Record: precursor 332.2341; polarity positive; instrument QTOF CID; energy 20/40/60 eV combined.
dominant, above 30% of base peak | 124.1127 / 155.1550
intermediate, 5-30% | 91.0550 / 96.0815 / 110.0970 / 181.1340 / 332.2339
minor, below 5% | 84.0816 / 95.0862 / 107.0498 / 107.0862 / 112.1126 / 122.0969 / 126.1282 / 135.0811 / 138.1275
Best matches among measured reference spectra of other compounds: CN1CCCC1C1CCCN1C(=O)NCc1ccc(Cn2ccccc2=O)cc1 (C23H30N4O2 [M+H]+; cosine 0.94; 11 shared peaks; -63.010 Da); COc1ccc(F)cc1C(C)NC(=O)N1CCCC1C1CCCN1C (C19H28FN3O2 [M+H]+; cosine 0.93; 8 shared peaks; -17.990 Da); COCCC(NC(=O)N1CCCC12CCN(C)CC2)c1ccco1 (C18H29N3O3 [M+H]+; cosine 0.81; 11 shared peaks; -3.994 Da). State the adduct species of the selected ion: [M+H]+. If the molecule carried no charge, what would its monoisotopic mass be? 331.2260. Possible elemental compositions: C19H29N3O2 (+2.6 ppm), C12H26FN9O (+7.2 ppm), C14H27F2N7 (-8.4 ppm); 14 CHNOPSFCl formulas within 10 ppm. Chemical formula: C19H29N3O2. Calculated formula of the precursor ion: C19H30N3O2+. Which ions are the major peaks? 181.1340 C10H17N2O+; 155.1550 C9H19N2+; 138.1275 C9H16N+; 135.0811 C9H11O+; 124.1127 C8H14N+; 110.0970 C7H12N+; 96.0815 C6H10N+; 91.0550 C7H7+. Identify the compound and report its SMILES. CCOc1ccccc1CNC(=O)N1CCCC1C1CCCN1C.
